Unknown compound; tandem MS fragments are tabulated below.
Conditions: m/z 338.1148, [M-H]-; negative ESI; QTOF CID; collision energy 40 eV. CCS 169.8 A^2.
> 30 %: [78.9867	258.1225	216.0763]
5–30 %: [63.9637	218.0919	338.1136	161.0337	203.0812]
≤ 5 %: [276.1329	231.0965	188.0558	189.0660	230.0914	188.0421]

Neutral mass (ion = [M-H]-): 338.1148 + 1.0073 = 339.1221 Da.
Formula: C13H20F3N3O2S, -2.2 ppm, RDBE 4 (one of 64 candidates at 10 ppm).
Interpretation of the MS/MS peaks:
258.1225 C12H15F3N3-, loss of CH4O2S
218.0919 C9H11F3N3-, loss of C4H8O2S
216.0763 C9H9F3N3-, loss of C4H10O2S
203.0812 C9H10F3N2-, loss of C4H9NO2S
161.0337 C6H4F3N2-, loss of C7H15NO2S
78.9867 CH3O2S-, loss of C12H16F3N3
63.9637 O2S-, loss of C13H19F3N3
ID: CS(=O)(=O)CCCN1CCCC(c2cc(C(F)(F)F)[nH]n2)C1  FORMULA: C13H20F3N3O2S
